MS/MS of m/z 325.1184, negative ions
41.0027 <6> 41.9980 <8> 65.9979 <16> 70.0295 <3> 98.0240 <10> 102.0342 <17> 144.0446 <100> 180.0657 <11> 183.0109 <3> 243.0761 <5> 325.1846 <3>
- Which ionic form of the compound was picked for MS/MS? [M-H]-
- Possible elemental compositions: C13H27ClN2OS2 (+1.1 ppm), C18H18N2O4 (-3.0 ppm), C8H19ClF4N6O (+3.6 ppm); 27 CHNOPSFCl formulas within 5 ppm
- Suggest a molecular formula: C18H18N2O4
- What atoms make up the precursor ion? C18H17N2O4-
- Major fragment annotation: 180.0657 C9H10NO3-, 144.0446 C9H6NO-, 65.9979 C3NO-
- Putative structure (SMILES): CC(O)(CNC(=O)c1cc(-c2ccccc2)on1)Cc1ccco1
- Which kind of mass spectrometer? Orbitrap ID-X
- Which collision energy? NCE 20/30/60 merged
